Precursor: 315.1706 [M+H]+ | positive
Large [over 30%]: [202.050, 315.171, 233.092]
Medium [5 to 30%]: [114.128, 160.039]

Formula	C18H22N2O3
Rdbe	9
Groups	amide, imide, benzene ring
Name	N-cyclohexyl-3-(1,3-dioxo-1,3-dihydro-2H-isoindol-2-yl)-N-methylpropanamide
Smiles	CN(C(=O)CCN1C(=O)c2ccccc2C1=O)C1CCCCC1
Instrument	Orbitrap ID-X
Collision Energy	20% (normalized)
